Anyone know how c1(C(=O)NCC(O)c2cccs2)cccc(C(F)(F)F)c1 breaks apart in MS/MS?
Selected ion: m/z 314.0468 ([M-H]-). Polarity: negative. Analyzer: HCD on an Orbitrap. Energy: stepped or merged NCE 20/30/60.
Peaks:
# strong (above 30% of base peak)
230.043 [C10H7F3NO2-]
# medium (5-30%)
82.996 [C4H3S-]; 84.009 [C3H2NO2-]; 145.026 [C7H4F3-]; 314.046 [C14H11F3NO2S-]
# weak (below 5%)
41.998 [CNO-]; 120.045 [C7H6NO-]
